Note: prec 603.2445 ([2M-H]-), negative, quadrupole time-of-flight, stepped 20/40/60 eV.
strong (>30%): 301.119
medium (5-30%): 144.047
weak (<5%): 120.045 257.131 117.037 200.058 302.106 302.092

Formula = C16H18N2O4
Smiles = CC(C)(C)C(NC(=O)c1coc(-c2ccccc2)n1)C(=O)O
